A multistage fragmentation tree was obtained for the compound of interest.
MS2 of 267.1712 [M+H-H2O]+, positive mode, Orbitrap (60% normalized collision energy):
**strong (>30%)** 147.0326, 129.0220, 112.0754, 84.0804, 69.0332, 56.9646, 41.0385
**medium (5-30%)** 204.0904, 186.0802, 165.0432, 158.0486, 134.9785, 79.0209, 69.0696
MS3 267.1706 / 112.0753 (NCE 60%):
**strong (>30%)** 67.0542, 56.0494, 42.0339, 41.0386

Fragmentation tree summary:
C14H23N2O3+, minus C8H13NO2 gives C6H10NO+
{"formula": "C14H24N2O4", "smiles": "CC(O)(CO)CNC(=O)C1CCCN(C(=O)C2CC2)C1"}
